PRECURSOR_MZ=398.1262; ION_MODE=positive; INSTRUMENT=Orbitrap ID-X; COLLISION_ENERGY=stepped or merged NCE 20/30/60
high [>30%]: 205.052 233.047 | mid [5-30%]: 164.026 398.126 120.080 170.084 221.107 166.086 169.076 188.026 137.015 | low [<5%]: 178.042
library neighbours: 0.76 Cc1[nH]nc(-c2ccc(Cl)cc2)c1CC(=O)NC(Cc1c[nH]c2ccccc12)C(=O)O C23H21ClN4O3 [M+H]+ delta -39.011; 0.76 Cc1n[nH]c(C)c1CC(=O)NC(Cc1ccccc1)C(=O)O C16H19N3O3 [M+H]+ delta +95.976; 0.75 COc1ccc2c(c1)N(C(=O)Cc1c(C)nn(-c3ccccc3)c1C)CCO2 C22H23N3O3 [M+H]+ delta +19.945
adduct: [M+H]+
neutral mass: 397.1193
candidate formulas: C21H20ClN3O3 (-1.0 ppm), C14H20ClN9OS (-2.7 ppm), C9H22F3N7O3S2 (+2.9 ppm); 72 CHNOPSFCl formulas within 5 ppm
formula: C21H20ClN3O3
fragments: 233.047 C12H10ClN2O+, 205.052 C11H10ClN2+, 188.026 C11H7ClN+, 170.084 C11H10N2+, 169.076 C11H9N2+, 166.086 C9H12NO2+, 120.080 C8H10N+
diagnostic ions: 120.080 = phenylalanine immonium
smiles: Cc1[nH]nc(-c2ccc(Cl)cc2)c1CC(=O)NC(Cc1ccccc1)C(=O)O
